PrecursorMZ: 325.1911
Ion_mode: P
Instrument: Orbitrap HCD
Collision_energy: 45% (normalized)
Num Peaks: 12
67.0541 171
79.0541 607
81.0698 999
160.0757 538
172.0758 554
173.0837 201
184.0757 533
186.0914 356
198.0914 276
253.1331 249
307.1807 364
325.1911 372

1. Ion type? [M+H]+
2. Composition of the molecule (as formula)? C20H24N2O2
3. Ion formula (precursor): C20H25N2O2+
4. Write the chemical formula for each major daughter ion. 307.1807 C20H23N2O+; 198.0914 C13H12NO+; 186.0914 C12H12NO+; 184.0757 C12H10NO+; 172.0758 C11H10NO+; 160.0757 C10H10NO+; 81.0698 C6H9+; 79.0541 C6H7+
5. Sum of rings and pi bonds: 10
6. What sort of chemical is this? Cinchona alkaloids
7. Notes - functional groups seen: alcohol, methoxy, tertiary amine, benzene ring, pyridine, piperidine
8. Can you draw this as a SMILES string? C=CC1CN2CCC1CC2C(O)c1ccnc2ccc(OC)cc12
9. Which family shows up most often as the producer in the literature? Rubiaceae
